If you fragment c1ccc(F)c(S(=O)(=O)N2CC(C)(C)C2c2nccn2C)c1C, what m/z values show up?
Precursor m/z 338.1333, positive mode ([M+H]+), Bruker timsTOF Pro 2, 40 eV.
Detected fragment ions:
mass/charge  Intensity    label
137.1082     999
173.0074     64           C7H6FO2S+
109.0455     50           C7H6F+
122.0847     23
